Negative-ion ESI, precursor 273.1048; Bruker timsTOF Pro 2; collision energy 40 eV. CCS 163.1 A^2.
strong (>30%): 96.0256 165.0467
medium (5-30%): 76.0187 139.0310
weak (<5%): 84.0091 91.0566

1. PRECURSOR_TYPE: [M-H]-
2. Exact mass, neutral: 274.1118
3. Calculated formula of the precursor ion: C15H14FN2O2-
4. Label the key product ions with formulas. 165.0467 C8H6FN2O-; 96.0256 C5H3FN-; 76.0187 C5H2N-
5. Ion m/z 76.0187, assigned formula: C5H2N-
6. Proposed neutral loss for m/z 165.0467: C7H8O
7. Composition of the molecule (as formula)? C15H15FN2O2
8. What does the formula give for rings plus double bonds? 9
9. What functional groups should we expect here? amide; alcohol; benzene ring; pyridine; aryl fluoride
10. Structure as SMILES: O=C(NC(CO)Cc1ccccc1)c1cncc(F)c1
